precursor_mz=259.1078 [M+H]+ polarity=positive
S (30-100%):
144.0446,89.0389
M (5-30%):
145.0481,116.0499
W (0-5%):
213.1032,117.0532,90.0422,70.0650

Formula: C14H14N2O3
Fragments: 213.1032 C13H13N2O+; 144.0446 C9H6NO+; 116.0499 C8H6N+
Smiles: N(C(=O)c1cc2ccccc2[nH]1)C1(C(=O)O)CCC1
Instrument: Bruker timsTOF Pro 2
Collision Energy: 20/40/60 eV combined
Ccs: 159.3
